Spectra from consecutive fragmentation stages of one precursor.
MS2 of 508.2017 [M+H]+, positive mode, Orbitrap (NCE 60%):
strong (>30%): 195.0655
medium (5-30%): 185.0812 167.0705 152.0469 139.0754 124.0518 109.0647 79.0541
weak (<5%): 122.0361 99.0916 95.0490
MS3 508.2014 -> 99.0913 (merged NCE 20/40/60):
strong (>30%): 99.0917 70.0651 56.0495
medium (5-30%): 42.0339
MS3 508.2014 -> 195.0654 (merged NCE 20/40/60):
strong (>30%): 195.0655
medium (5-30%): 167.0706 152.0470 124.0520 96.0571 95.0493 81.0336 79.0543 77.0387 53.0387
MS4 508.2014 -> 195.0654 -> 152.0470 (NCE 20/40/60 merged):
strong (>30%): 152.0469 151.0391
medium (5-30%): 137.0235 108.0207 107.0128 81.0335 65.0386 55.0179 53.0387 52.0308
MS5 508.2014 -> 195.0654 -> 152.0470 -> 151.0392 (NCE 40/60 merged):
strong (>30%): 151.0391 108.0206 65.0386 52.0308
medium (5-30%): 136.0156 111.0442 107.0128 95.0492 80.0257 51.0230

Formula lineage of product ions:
C26H30N5O4S+ -(C21H19N3O4S)-> C5H11N2+
C26H30N5O4S+ -(C16H19N5S)-> C10H11O4+ -(C2H3O)-> C8H8O3+ -(H)-> C8H7O3+
{"formula": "C26H29N5O4S", "smiles": "COc1cc(C(=O)Nc2ccccc2-c2cn3c(CN4CCNCC4)csc3n2)cc(OC)c1OC"}
